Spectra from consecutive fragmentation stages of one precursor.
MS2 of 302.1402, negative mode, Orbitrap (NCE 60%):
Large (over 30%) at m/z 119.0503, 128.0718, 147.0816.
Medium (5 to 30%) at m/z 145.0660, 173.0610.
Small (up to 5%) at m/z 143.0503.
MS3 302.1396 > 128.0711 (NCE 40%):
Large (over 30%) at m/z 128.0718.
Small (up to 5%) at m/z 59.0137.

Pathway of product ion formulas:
C17H20NO4- -(C11H10O2)-> C6H10NO2-
{"adduct": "[M-H]-", "formula": "C17H21NO4", "smiles": "O=C(O)C1CCCN(C(=O)C2CCCc3c(O)cccc32)C1"}
